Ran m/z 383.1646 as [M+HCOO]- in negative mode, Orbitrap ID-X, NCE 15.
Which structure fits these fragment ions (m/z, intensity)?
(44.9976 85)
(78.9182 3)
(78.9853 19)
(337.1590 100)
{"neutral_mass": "338.1664", "formula": "C17H26N2O3S", "fragments": "337.1590 C17H25N2O3S-, 78.9853 CH3O2S-", "rdbe": "6", "smiles": "CC(NC(=O)CN(C1CCCCC1)S(C)(=O)=O)c1ccccc1"}
